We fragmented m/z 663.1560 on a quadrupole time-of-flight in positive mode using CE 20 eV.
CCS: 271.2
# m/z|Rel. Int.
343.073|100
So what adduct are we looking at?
[2M+Na]+
Based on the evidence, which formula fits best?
C15H16N2O4S
Main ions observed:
343.073 C15H16N2NaO4S+
